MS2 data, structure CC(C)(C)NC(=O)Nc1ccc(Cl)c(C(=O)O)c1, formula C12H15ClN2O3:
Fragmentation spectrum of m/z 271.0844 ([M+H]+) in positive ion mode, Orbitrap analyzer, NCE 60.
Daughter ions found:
57.069 / 115
65.038 / 24
90.033 / 32
92.049 / 37
93.057 / 220
95.048 / 25
98.999 / 41
123.994 / 384
126.010 / 56
142.005 / 48
144.020 / 48
152.033 / 21
154.005 / 35
170.000 / 56
179.984 / 999
197.010 / 27
